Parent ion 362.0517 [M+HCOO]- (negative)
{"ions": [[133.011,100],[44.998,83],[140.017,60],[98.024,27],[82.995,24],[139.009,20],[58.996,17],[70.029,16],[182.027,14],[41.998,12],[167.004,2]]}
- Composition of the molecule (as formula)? C16H15NO2S2
- Elemental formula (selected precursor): C17H16NO4S2-
- Diagnostic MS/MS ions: 41.998 = cyanate
- SMILES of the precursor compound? CC(O)(CNC(=O)c1ccsc1)c1cc2ccccc2s1
- Instrument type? Orbitrap ID-X
- Collision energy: 60% (normalized)
